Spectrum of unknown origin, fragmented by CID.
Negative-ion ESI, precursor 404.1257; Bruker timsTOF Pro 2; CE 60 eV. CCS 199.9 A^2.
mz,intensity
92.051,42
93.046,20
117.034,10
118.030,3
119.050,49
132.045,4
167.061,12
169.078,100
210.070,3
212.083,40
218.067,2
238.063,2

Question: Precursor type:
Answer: [M+HCOO]-
Question: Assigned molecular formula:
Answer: C21H17N3O3
Question: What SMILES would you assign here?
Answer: O=C(Nc1ccncc1)c1cccc(NC(=O)C2Cc3ccccc3O2)c1
Question: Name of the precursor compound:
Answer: N-{3-[(pyridin-4-yl)carbamoyl]phenyl}-2,3-dihydro-1-benzofuran-2-carboxamide
